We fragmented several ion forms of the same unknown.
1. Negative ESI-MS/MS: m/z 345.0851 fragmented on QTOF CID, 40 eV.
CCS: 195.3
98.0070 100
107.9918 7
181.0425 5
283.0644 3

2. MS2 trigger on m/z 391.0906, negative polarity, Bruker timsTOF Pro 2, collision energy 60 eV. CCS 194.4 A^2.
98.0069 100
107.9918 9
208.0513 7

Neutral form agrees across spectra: 346.0924 from 345.0851 as [M-H]-; 346.0924 from 391.0906 as [M+HCOO]-.
formula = C16H18N4OS2
fragments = from the [M+HCOO]- precursor, 107.9918 C5H2NS-, 98.0069 C4H4NS-
smiles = CC(=O)NC1(c2nc(C)cs2)CCN(Cc2cc(C#N)cs2)C1
